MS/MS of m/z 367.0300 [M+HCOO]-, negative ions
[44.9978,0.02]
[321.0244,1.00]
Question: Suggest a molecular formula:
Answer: C14H15BrN2O2
Question: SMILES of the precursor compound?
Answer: O=C(NC1CC(=O)N(C2CC2)C1)c1ccc(Br)cc1
Question: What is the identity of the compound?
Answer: 4-bromo-N-(1-cyclopropyl-5-oxopyrrolidin-3-yl)benzamide
Question: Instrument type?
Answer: Orbitrap ID-X
Question: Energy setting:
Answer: NCE 15%
